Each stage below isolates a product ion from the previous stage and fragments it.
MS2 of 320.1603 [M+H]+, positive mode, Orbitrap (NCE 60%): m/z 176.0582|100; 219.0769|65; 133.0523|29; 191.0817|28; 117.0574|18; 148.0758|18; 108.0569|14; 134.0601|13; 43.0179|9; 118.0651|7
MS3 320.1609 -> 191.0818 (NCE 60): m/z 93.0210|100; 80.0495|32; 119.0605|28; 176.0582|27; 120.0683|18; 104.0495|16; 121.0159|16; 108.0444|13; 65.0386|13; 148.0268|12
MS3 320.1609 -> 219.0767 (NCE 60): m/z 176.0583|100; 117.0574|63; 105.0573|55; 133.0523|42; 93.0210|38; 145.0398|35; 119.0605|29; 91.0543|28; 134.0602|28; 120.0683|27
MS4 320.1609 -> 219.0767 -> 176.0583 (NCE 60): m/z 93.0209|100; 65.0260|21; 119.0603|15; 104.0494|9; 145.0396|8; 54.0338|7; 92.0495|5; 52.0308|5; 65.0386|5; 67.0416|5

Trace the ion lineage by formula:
C16H22N3O4+ -(C6H11NO2)-> C10H11N2O2+
C16H22N3O4+ -(C5H11NO)-> C11H11N2O3+ -(C2H3O)-> C9H8N2O2+
FORMULA	C16H21N3O4
SMILES	COc1ccc(C(=O)NC2(C)CCOC2)cc1N1CCNC1=O
